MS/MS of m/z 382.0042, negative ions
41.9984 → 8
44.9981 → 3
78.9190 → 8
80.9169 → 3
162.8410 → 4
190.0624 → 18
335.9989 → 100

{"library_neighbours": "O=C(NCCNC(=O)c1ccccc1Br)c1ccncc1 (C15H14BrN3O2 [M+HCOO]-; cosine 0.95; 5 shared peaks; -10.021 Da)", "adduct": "[M+HCOO]-", "formula": "C13H12BrN3O3", "fragments": "335.9989 C13H11BrN3O3-; 190.0624 C9H8N3O2-; 78.9190 Br-; 41.9984 CNO-", "groups": "amide, pyridine, furan, aryl bromide", "smiles": "c1cc(C(=O)NCCNC(=O)c2cccnc2)oc1Br", "instrument": "Orbitrap ID-X", "collision_energy": "NCE 20"}
